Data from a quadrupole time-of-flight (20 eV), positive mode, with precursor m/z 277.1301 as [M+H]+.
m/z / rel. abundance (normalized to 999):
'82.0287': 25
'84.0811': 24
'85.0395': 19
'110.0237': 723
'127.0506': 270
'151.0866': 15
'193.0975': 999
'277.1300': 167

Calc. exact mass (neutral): 276.1222. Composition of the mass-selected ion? C13H17N4O3+. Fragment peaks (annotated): 193.0975 C10H13N2O2+, 127.0506 C5H7N2O2+, 110.0237 C5H4NO2+. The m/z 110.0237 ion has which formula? C5H4NO2+. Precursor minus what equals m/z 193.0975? C3H4N2O. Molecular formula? C13H16N4O3. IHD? 8. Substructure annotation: amide, pyrazole. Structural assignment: [nH]1cc(OC2CCCC2NC(=O)c2ocnc2C)cn1.
